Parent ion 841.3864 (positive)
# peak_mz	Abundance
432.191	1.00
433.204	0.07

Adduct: [2M+Na]+
Neutral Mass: 409.2002
Formula: C23H27N3O4
Fragments: 432.191 C23H27N3NaO4+
Instrument: Bruker timsTOF Pro 2
Collision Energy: 20 eV
Ccs: 288.0
